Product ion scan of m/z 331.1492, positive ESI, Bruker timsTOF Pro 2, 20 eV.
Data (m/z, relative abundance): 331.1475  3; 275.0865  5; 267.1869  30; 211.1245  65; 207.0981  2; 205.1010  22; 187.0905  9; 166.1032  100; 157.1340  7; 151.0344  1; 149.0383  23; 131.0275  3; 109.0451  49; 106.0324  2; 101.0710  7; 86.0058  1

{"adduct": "[M+H]+", "neutral_mass": "330.1413", "precursor_ion": "C15H24FN2O3S+", "fragments": "275.0865 C11H16FN2O3S+, 205.1010 C8H17N2O2S+, 187.0905 C8H15N2OS+, 157.1340 C8H17N2O+, 131.0275 C4H7N2OS+, 109.0451 C7H6F+, 101.0710 C4H9N2O+", "neutral_losses": "C4H8 (butene) to 275.0865", "diagnostic_ions": "109.0451 = fluorobenzyl", "formula": "C15H23FN2O3S", "rdbe": "5", "groups": "amide, sulfonamide, benzene ring, aryl fluoride", "smiles": "CCN(CC(=O)NC(C)(C)C)S(=O)(=O)Cc1cccc(F)c1"}
